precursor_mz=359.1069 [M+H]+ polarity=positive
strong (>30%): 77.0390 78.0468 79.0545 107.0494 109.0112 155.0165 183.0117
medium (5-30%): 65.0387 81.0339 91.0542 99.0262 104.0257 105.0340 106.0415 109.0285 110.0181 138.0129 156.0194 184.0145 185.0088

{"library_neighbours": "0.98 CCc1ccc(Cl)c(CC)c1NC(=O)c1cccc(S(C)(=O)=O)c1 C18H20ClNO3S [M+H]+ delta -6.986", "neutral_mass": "358.0987", "formula": "C18H18N2O4S", "fragments": "183.0117 C8H7O3S+; 155.0165 C7H7O2S+; 109.0112 C6H5S+; 107.0494 C7H7O+; 105.0340 C7H5O+; 79.0545 C6H7+; 78.0468 C6H6+; 77.0390 C6H5+", "diagnostic_ions": "105.0340 = benzoyl, 77.0390 = phenyl", "smiles": "CS(=O)(=O)c1cccc(C(=O)Nc2cccc(OCCCC#N)c2)c1", "instrument": "Bruker timsTOF Pro 2", "collision_energy": "60 eV", "ccs": "188.2"}
